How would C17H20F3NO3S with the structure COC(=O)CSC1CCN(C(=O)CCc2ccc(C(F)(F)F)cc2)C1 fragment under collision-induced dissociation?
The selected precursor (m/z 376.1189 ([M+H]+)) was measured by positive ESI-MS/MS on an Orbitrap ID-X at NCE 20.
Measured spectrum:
70.0649 (29, C4H8N+), 144.0476 (16, C6H10NOS+), 159.0473 (6, C7H11O2S+), 173.0573 (2, C9H8F3+), 176.0740 (49, C7H14NO2S+), 270.1101 (20, C14H15F3NO+), 344.0922 (4, C16H17F3NO2S+), 376.1187 (100, C17H21F3NO3S+)
